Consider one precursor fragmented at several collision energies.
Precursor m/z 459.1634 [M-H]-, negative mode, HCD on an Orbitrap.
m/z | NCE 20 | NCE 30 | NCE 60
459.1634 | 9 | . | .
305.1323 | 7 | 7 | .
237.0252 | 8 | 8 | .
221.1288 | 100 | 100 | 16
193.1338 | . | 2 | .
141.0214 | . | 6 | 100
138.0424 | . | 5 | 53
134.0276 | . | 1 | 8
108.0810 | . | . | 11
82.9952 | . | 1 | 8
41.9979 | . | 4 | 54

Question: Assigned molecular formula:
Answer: C23H29ClN4O2S
Question: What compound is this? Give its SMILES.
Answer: Cc1ncc(Cl)cc1NCc1ccc(C(=O)NC(CC2CCCC2)C(=O)NC2CC2)s1
